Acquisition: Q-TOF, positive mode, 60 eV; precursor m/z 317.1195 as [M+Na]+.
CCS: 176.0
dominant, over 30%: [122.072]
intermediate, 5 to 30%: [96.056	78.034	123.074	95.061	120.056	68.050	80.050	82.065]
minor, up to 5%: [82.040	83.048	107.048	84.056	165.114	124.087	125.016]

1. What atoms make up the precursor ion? C14H19FN4NaS+
2. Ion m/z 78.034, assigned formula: C5H4N+
3. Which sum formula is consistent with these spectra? C14H19FN4S
4. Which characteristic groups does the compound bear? secondary amine; tertiary amine; pyrrolidine; thiophene; imidazole
5. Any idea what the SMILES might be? FC1CC(CNCc2ncc[nH]2)N(Cc2cccs2)C1
6. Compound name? {[(2S,4S)-4-fluoro-1-[(thiophen-2-yl)methyl]pyrrolidin-2-yl]methyl}[(1H-imidazol-2-yl)methyl]amine
